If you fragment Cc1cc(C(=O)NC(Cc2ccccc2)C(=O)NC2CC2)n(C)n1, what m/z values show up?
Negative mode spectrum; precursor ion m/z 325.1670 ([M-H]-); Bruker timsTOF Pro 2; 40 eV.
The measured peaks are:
mz:81.035 int:14 (C5H5O-); mz:94.028 int:22 (C5H4NO-); mz:103.055 int:28 (C8H7-); mz:111.055 int:36 (C5H7N2O-); mz:131.050 int:26 (C9H7O-); mz:133.067 int:10 (C9H9O-); mz:138.044 int:82 (C6H6N2O2-); mz:138.068 int:100 (C6H8N3O-); mz:157.052 int:12; mz:159.084 int:23 (C11H11O-); mz:178.099 int:18 (C9H12N3O-); mz:234.113 int:35 (C11H14N4O2-).
